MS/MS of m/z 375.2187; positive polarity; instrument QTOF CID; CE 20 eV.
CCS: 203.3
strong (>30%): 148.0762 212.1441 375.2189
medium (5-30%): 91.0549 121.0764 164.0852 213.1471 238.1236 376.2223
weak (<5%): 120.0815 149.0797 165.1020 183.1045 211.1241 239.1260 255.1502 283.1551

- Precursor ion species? [M+H]+
- What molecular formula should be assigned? C23H26N4O
- Structure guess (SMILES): CCN(Cc1ccccc1)c1ccc(C(=O)NC2CCc3[nH]ncc3C2)cc1
